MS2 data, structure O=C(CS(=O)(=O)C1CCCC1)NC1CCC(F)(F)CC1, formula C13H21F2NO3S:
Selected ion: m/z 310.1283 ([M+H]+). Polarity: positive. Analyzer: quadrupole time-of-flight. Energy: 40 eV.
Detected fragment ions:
99.0615, 100; 142.0673, 33; 79.0552, 9; 77.0398, 9; 105.9968, 9
158.0987, 7; 119.0672, 7; 157.0900, 7; 98.0540, 5; 177.0971, 5
178.1027, 4; 116.0876, 3
Collision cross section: 173.0
